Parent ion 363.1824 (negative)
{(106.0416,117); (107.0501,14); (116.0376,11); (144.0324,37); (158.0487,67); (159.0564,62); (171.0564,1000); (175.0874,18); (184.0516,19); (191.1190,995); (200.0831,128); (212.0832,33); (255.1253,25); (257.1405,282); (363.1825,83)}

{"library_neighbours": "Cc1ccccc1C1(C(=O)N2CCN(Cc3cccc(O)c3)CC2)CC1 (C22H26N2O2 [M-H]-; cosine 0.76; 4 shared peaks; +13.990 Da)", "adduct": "[M-H]-", "formula": "C21H24N4O2", "precursor_ion": "C21H23N4O2-", "fragments": "257.1405 C14H17N4O-; 191.1190 C11H15N2O-; 171.0564 C10H7N2O-", "smiles": "O=c1[nH]c(CCN2CCN(Cc3cccc(O)c3)CC2)nc2ccccc12", "instrument": "Bruker timsTOF Pro 2", "collision_energy": "40 eV", "ccs": "184.5"}
